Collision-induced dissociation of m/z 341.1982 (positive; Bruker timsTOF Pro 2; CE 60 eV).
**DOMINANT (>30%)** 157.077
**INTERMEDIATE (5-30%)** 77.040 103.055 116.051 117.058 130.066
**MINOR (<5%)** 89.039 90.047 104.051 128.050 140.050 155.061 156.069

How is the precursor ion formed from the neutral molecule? [M+H]+. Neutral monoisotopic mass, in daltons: 340.1899. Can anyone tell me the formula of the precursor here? C19H25N4O2+. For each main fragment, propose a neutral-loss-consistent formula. 157.077 C10H9N2+; 130.066 C9H8N+; 117.058 C8H7N+. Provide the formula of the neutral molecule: C19H24N4O2. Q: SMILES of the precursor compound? O=C(C1CCCN1Cc1ccn(-c2ccccc2)n1)N1CCOCC1.
